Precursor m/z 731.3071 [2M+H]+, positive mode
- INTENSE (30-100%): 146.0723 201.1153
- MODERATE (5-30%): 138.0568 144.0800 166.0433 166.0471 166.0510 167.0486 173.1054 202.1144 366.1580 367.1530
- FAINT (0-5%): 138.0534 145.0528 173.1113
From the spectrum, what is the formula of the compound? C19H19N5O3
Key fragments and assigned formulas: 366.1580 C19H20N5O3+, 166.0510 C8H8NO3+, 146.0723 C8H8N3+, 138.0568 C7H8NO2+
Connectivity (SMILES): CC(NC(=O)c1ccoc1)C(=O)N1CC(n2cc(-c3ccccc3)nn2)C1
Which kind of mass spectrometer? Bruker timsTOF Pro 2
Energy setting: 40 eV
Collision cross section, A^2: 263.5
